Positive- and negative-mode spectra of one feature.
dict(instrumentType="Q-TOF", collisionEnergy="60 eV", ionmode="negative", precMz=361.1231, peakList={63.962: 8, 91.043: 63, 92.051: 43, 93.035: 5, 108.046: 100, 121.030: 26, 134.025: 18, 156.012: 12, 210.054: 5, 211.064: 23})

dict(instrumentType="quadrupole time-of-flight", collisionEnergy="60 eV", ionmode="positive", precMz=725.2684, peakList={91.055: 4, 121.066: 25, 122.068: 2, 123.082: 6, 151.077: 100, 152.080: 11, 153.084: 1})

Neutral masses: 362.1304 from 361.1231 as [M-H]-, 362.1306 from 725.2684 as [2M+H]+.
Q: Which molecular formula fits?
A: C18H22N2O4S
Q: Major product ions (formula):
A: from the [2M+H]+ precursor, 151.077 C9H11O2+; 123.082 C8H11O+; 121.066 C8H9O+; 91.055 C7H7+
Q: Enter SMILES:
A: COc1ccc(OC)c(CNc2cccc(S(=O)(=O)NC3CC3)c2)c1
Q: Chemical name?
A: N-cyclopropyl-3-{[(2,5-dimethoxyphenyl)methyl]amino}benzene-1-sulfonamide
